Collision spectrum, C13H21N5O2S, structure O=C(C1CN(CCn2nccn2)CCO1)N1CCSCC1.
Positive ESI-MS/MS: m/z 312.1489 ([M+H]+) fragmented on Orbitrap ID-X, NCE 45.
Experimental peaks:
Tall: 181.1082 112.0754
Medium: 312.1488 243.1161 104.0526
Short: 185.0598 140.0704 130.0318 84.0805
